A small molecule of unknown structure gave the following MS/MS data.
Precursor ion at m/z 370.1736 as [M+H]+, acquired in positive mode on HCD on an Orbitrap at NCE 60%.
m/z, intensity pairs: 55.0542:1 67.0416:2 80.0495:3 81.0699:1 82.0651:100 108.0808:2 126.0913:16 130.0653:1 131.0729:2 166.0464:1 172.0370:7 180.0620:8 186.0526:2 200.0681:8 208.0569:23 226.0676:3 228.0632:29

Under [M+H]+, neutral M equals 370.1736 - 1.0073 = 369.1663 Da.
Mass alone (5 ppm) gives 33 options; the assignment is C18H22F3N3O2, error -0.2 ppm, RDBE 8.
Observed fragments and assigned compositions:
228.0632 C11H9F3NO+, loss of C7H14N2O
208.0569 C11H8F2NO+, loss of C7H15FN2O
200.0681 C10H9F3N+, loss of C8H14N2O2
180.0620 C10H8F2N+, loss of C8H15FN2O2
172.0370 C8H5F3N+, loss of C10H18N2O2
126.0913 C7H12NO+, loss of C11H11F3N2O
82.0651 C5H8N+, loss of C13H15F3N2O2
80.0495 C5H6N+, loss of C13H17F3N2O2
Product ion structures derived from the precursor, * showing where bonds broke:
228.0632 *C1CC(=O)N(c2cccc(C(F)(F)F)c2)C1
172.0370 *CN(*)c1cccc(C(F)(F)F)c1
126.0913 *C(=O)CCC1CCNC1
82.0651 *CC1CCNC1
The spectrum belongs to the C18H22F3N3O2 compound O=C(CCC1CCNC1)NC1CC(=O)N(c2cccc(C(F)(F)F)c2)C1.
